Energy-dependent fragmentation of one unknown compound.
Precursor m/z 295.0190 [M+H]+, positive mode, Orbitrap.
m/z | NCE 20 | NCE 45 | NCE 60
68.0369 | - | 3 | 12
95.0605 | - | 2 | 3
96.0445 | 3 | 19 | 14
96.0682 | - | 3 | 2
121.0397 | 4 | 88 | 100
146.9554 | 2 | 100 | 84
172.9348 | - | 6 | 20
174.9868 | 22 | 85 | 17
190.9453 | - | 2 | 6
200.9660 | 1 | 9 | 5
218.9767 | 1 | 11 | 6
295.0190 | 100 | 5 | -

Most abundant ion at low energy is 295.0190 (C11H12BrN4O+); at high energy it is 121.0397 (C6H5N2O+).
{"fragments": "174.9868 C5H8BrN2+, 172.9348 C4H2BrN2O+, 146.9554 C3H4BrN2+, 121.0397 C6H5N2O+", "formula": "C11H11BrN4O", "smiles": "CCn1cc(Br)c(C(=O)Nc2cccnc2)n1"}
